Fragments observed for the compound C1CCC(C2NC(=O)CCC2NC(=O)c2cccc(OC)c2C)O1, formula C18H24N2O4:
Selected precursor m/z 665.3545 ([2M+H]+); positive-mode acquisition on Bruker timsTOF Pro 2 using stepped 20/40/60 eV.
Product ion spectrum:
149.060  1.000 (C9H9O2+);
333.181  0.803 (C18H25N2O4+);
168.139  0.125;
112.077  0.052 (C6H10NO+);
91.054  0.030 (C7H7+)
